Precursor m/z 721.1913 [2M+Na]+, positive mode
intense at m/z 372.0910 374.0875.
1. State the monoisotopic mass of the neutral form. 349.1016
2. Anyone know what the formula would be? C17H20ClN3OS
3. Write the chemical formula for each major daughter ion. 372.0910 C17H20ClN3NaOS+
4. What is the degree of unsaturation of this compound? 9
5. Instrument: Bruker timsTOF Pro 2
6. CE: stepped 20/40/60 eV
7. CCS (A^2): 265.0
